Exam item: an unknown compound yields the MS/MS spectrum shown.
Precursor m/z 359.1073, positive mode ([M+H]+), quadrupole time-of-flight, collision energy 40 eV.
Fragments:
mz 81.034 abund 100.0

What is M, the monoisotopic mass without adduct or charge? 358.0987
Deduce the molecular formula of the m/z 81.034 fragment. C5H5O+
What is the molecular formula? C18H18N2O4S
RDB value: 11
Functional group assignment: ester; methoxy; thioether; benzene ring; furan; pyrimidine
Structure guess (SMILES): COC(=O)c1ccc2c(=O)n(Cc3ccco3)c(SC(C)C)nc2c1
